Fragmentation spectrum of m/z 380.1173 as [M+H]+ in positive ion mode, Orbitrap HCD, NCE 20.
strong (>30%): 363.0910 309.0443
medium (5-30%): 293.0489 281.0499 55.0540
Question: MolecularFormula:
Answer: C19H17N5O2S
Question: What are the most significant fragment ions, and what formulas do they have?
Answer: 363.0910 C19H15N4O2S+; 309.0443 C15H9N4O2S+; 293.0489 C15H9N4OS+; 281.0499 C14H9N4OS+; 55.0540 C4H7+
Question: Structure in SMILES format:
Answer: N#Cc1c(N)nc(SCC(N)=O)c(C#N)c1-c1ccc(OCC2CC2)cc1
Question: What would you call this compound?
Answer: BAY 60-6583
